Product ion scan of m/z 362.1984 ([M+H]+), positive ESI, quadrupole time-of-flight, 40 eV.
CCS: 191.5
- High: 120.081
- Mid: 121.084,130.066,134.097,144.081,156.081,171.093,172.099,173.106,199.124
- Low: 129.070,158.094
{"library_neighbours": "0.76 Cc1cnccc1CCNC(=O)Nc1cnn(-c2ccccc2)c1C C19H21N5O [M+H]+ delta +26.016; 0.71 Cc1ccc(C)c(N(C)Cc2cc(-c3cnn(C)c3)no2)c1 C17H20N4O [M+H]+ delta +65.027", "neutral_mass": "361.1903", "candidate_formulas": "C19H28N3O2P (-2.2 ppm), C21H23N5O (+2.4 ppm), C12H30Cl2FN7 (-3.5 ppm), C15H25F2N5O3 (-3.9 ppm), C19H33Cl2NO (-7.7 ppm); 41 CHNOPSFCl formulas within 10 ppm", "formula": "C21H23N5O", "fragments": "199.124 C13H15N2+, 172.099 C11H12N2+, 171.093 C11H11N2+, 144.081 C10H10N+, 120.081 C8H10N+", "smiles": "Cc1ccccc1NC(=O)C(C)N1CCc2c(nnn2-c2ccccc2)C1"}
